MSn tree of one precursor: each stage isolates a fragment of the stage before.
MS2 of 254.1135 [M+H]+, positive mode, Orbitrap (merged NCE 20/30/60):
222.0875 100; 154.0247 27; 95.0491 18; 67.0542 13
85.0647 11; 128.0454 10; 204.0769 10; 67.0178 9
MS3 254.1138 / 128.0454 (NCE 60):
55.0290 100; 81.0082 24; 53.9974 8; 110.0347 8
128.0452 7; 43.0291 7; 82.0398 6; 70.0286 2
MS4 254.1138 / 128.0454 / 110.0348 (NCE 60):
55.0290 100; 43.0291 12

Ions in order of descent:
C11H16N3O4+, minus C7H10O2 gives C4H6N3O2+, minus H2O gives C4H4N3O+
1. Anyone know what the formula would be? C11H15N3O4
2. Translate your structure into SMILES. C1(CC(=O)Nc2cc(C(=O)O)[nH]n2)(OC)CCC1
